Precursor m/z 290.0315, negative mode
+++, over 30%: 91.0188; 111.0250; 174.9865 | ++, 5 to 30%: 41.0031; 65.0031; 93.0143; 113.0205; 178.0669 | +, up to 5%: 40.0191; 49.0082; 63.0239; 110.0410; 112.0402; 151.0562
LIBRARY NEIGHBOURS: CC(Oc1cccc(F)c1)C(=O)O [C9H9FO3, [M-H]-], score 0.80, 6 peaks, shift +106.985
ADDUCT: [M-H]-
NEUTRAL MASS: 291.0377
CANDIDATE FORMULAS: C6H15ClFN5OS2 (-1.0 ppm), C13H9NO7 (+3.0 ppm), C11H11F2NO4S (+3.7 ppm); 27 CHNOPSFCl formulas within 5 ppm
FORMULA: C11H11F2NO4S
PRECURSOR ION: C11H10F2NO4S-
GROUPS: carboxylic acid, sulfonamide, benzene ring, pyrrolidine, aryl fluoride
SMILES: C1(C(=O)O)CCCN1S(=O)(=O)c1c(F)cccc1F
INSTRUMENT: Orbitrap ID-X, MSn scans merged into one pseudo-MS2
COLLISION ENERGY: stepped or merged NCE 15/20/40/60
